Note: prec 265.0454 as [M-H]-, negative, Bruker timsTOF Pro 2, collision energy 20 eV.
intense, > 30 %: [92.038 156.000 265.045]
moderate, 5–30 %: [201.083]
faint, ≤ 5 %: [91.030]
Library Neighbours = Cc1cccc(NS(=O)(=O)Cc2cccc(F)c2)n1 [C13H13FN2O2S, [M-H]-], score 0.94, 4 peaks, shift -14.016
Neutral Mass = 266.0525
Candidate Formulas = C12H11FN2O2S (+0.6 ppm), C10H13F2O4P (+2.7 ppm), C7H11F5N2OS (+5.5 ppm), C17H8F2O (-6.2 ppm), C6H13F3N2O4S (-8.0 ppm); 37 CHNOPSFCl formulas within 10 ppm
Formula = C12H11FN2O2S
Smiles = O=S(=O)(Cc1ccc(F)cc1)Nc1cccnc1
